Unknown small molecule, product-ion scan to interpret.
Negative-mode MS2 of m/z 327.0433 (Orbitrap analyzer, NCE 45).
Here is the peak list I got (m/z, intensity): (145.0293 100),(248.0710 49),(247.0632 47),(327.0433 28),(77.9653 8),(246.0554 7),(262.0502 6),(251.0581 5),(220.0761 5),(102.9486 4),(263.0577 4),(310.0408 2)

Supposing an [M-H]- ion, M works out to 327.0433 + 1.0073 = 328.0506 Da.
We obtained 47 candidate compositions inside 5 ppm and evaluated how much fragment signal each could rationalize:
C11H13ClN6O2S -1.1 ppm, 48%
C16H9FN2O5 +3.1 ppm, 48%
C8H13F5N2O4S -3.2 ppm, 56%
C13H14Cl2N4O2 +3.6 ppm, 93%
C16H12N2O4S -3.7 ppm, 98%
Peak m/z 77.9653 is consistent with NO2S-, a subformula of C16H12N2O4S but not of C13H14Cl2N4O2.
Looks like C16H12N2O4S is the answer: fragments fit, -3.7 ppm, RDBE 12.
Breaking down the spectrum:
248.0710 C16H10NO2-, loss of HNO2S
247.0632 C16H9NO2-, loss of H2NO2S
246.0554 C16H8NO2-, loss of H3NO2S
220.0761 C15H10NO-, loss of CHNO3S
77.9653 NO2S-, loss of C16H11NO2
Chemical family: Naphthalenes / Naphthoquinones
Match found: C16H12N2O4S / c1ccc2c(c1)C(=O)C(Nc1ccc(S(N)(=O)=O)cc1)=CC2=O
